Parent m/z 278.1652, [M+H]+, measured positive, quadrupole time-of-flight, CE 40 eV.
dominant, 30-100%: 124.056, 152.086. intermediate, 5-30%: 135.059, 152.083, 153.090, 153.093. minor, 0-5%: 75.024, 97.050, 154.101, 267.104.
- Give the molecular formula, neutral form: C15H20FN3O
- Canonical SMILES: CCN(Cc1nc(C(C)(C)C)no1)c1cccc(F)c1
